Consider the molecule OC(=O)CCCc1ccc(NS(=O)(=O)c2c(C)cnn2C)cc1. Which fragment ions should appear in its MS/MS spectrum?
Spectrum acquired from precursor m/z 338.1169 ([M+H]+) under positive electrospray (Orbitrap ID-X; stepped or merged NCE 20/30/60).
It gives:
(54.0337,10),(55.0415,23),(91.0540,13),(95.0602,6),(97.0759,60),(105.0570,5),(105.0697,17),(106.0649,34),(115.0541,13),(117.0571,20),(118.0649,28),(119.0727,11),(132.0807,59),(160.0757,64),(161.0381,6),(161.0835,58),(178.0865,6),(256.1446,8),(320.1064,100),(338.1168,18)
